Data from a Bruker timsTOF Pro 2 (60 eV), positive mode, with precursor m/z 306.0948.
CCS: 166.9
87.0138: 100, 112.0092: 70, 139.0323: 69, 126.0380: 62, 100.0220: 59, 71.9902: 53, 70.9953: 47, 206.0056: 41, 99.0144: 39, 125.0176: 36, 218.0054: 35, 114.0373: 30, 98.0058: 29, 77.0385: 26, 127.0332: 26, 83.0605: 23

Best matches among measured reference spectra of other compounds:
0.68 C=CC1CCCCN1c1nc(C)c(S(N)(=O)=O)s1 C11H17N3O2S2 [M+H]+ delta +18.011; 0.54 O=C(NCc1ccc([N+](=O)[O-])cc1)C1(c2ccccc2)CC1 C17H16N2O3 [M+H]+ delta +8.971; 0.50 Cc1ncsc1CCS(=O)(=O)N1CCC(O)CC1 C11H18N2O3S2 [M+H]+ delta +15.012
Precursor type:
[M+H]+
Formula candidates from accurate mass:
C11H19N3O3S2 (+2.4 ppm), C10H16ClN5O4 (-5.1 ppm), C12H12FN7S (+5.3 ppm); 46 CHNOPSFCl formulas within 10 ppm
Anyone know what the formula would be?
C11H19N3O3S2
State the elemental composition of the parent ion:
C11H20N3O3S2+
Structural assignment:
Cc1nc(N(CCCCO)C2CC2)sc1S(N)(=O)=O
